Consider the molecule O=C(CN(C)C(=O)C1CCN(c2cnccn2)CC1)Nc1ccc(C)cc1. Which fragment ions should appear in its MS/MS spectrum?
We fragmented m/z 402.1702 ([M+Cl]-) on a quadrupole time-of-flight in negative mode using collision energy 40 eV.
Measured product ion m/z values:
ions = [(106.066, 221, "C7H8N-"), (110.059, 146, "C6H8NO-"), (177.103, 999, "C10H13N2O-"), (244.090, 42), (244.100, 52), (366.193, 22, "C20H24N5O2-")]
